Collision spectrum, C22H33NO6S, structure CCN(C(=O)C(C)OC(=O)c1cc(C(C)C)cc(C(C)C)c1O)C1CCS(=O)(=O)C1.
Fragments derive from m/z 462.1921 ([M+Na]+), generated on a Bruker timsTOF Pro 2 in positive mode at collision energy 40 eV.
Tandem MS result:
No.  m/z  I  assignment
1  260.0826  5
2  260.0718  10
3  260.0664  6
4  258.0876  21
5  258.0770  100  C9H17NNaO4S+
6  227.1193  7
7  207.1357  19
8  206.1257  18
9  205.1253  34
10  205.1195  10
11  205.1156  14
12  186.0573  2  C8H12NO2S+
13  167.0846  4  C13H11+
